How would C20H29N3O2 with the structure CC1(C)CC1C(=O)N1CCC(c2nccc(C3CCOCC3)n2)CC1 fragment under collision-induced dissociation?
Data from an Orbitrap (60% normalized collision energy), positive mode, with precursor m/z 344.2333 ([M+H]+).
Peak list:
69.0695|0.18 <C5H9+>
97.0643|0.50 <C6H9O+>
119.0486|1.00 <C8H7O+>
127.1225|0.51
148.0988|0.10 <C9H12N2+>
231.1491|0.67 <C14H19N2O+>
246.1602|0.21 <C14H20N3O+>
248.1755|0.38 <C14H22N3O+>
